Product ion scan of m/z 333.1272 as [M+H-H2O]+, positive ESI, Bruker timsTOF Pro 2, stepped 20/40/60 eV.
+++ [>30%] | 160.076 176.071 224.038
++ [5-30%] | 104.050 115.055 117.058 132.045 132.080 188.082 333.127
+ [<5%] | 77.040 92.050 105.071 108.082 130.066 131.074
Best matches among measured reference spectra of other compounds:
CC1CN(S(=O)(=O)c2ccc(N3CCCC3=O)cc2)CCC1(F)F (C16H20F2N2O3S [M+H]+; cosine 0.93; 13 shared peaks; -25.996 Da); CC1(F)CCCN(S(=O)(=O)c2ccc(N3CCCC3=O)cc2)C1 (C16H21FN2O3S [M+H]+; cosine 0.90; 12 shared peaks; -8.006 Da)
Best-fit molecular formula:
C17H22N2O4S
Annotated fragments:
224.038 C10H10NO3S+, 160.076 C10H10NO+, 117.058 C8H7N+
What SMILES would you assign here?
O=C1CCCN1c1ccc(S(=O)(=O)N2CCC(O)(C3CC3)C2)cc1
